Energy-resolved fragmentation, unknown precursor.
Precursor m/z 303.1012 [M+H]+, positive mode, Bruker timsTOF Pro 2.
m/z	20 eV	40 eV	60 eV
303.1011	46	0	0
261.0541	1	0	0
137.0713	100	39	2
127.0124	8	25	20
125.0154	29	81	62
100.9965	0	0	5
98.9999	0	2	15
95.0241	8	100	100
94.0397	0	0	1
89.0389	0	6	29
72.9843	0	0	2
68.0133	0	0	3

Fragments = 125.0154 C7H6Cl+; 89.0389 C7H5+
Formula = C15H15ClN4O
Smiles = CCCn1cc(-c2nc(Cc3ccccc3Cl)no2)cn1
